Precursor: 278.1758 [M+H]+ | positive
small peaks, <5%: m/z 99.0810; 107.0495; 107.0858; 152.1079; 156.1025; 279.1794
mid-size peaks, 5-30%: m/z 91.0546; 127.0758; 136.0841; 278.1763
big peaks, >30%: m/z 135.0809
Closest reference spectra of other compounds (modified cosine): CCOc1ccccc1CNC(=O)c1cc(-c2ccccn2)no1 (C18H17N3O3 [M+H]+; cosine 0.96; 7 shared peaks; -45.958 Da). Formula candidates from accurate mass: C9H23N7OS (+0.2 ppm), C16H23NO3 (+2.6 ppm), C10H24N5O2P (+6.4 ppm), C13H27NO3S (-9.5 ppm); 9 CHNOPSFCl formulas within 10 ppm. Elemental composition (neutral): C16H23NO3. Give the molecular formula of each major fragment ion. 135.0809 C9H11O+, 127.0758 C7H11O2+, 91.0546 C7H7+. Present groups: amide; benzene ring. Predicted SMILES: CCOc1ccccc1CNC(=O)C1CCCOC1C. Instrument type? Bruker timsTOF Pro 2. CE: 20 eV. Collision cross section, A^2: 164.1.
